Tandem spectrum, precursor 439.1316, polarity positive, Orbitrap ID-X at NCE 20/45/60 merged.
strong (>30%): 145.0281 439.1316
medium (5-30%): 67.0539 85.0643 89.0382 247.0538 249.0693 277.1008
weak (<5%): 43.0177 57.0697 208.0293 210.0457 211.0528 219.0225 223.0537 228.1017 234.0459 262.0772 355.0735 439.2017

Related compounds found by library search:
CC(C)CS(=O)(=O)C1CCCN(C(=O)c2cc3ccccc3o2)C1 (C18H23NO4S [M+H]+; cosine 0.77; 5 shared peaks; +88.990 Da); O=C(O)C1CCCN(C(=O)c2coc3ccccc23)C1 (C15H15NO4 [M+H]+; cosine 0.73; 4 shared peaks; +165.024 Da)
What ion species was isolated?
[M+H]+
Elemental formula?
C23H22N2O5S
Annotate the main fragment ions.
277.1008 C14H17N2O2S+, 247.0538 C12H11N2O2S+, 89.0382 C7H5+
Rings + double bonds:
14
Please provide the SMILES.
COc1ccc(OC)c2sc(N(CC3CCCO3)C(=O)c3cc4ccccc4o3)nc12
